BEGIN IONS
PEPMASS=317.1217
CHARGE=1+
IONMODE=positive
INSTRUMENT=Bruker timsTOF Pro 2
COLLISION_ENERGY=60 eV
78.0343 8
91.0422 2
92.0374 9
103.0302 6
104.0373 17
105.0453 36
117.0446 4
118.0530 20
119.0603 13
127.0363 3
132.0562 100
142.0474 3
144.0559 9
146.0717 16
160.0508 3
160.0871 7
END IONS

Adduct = [M+H]+
Formula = C16H14F2N4O
Smiles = CCN(CC(=O)Nc1c(F)cccc1F)c1ccc(C#N)nc1
